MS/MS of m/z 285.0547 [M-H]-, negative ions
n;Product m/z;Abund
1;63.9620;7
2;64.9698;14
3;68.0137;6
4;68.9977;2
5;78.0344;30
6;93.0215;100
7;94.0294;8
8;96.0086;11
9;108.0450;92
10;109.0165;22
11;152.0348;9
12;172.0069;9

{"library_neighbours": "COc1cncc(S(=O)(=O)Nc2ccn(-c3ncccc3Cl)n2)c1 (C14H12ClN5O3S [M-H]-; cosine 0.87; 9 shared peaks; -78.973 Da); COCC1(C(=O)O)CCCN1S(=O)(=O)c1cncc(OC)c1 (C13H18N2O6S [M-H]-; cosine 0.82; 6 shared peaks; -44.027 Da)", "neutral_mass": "286.0623", "formula": "C11H14N2O5S", "smiles": "C=CCN(CC(=O)O)S(=O)(=O)c1cncc(OC)c1", "instrument": "Orbitrap ID-X", "collision_energy": "NCE 60"}
